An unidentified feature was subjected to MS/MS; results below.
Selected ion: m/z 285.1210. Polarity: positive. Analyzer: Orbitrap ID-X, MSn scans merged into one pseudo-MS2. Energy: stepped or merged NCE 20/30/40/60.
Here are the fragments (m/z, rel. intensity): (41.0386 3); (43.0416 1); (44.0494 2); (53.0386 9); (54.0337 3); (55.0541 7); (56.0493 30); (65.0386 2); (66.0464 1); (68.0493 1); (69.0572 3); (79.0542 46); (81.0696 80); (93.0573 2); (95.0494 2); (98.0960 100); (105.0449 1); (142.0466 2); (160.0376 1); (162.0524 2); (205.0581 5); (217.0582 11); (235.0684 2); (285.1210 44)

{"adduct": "[M+H-H2O]+", "fragments": "217.0582 C9H8F3N2O+; 98.0960 C6H12N+; 81.0696 C6H9+; 79.0542 C6H7+; 56.0493 C3H6N+", "formula": "C14H17F3N2O2", "smiles": "O=C(NCCC(O)C1CC1)Nc1cccc(C(F)(F)F)c1"}
